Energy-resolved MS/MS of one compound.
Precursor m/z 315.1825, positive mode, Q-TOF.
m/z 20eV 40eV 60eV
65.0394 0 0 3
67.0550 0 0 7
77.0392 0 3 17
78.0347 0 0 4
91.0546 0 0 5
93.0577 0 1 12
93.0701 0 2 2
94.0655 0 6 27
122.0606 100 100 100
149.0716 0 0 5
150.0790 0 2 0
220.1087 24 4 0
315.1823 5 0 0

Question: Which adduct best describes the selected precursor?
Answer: [M+H]+
Question: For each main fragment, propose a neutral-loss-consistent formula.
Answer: 220.1087 C11H14N3O2+; 122.0606 C7H8NO+; 94.0655 C6H8N+; 93.0577 C6H7N+; 77.0392 C6H5+
Question: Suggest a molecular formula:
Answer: C17H22N4O2
Question: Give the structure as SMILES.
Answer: Cc1nnc(C2CC23CCN(C(=O)c2c(C)ccn2C)CC3)o1
Question: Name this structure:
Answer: 6-(1,3-dimethyl-1H-pyrrole-2-carbonyl)-1-(5-methyl-1,3,4-oxadiazol-2-yl)-6-azaspiro[2.5]octane
